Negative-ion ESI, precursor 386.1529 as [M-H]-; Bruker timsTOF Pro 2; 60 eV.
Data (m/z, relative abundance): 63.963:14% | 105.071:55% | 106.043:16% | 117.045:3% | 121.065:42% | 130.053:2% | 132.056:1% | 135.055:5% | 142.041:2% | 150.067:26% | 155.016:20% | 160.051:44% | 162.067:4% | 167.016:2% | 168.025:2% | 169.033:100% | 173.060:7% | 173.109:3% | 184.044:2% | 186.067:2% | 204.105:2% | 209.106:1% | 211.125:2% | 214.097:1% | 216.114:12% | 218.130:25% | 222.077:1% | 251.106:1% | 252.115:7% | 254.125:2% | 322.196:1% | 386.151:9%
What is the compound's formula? C20H25N3O3S. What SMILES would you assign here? CCc1cccc(S(=O)(=O)Nc2cc(C(N)=O)ccc2N2CCCCC2)c1. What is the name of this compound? 3-(3-ethylbenzenesulfonamido)-4-(piperidin-1-yl)benzamide.
